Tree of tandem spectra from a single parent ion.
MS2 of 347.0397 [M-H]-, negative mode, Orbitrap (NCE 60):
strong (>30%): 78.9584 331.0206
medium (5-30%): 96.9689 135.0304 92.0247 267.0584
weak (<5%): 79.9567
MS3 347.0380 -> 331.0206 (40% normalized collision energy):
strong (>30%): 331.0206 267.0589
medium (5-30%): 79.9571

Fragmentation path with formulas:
C10H12N4O8P- -(H2N)-> C10H10N3O8P-
Which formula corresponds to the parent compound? C10H13N4O8P
What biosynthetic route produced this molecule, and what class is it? Carbohydrates / Nucleosides / Purine nucleos(t)ides
Name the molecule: IMP
Any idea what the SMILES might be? O=c1nc[nH]c2c1ncn2C1OC(COP(=O)(O)O)C(O)C1O
In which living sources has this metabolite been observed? Homo sapiens, Caenorhabditis elegans, among others
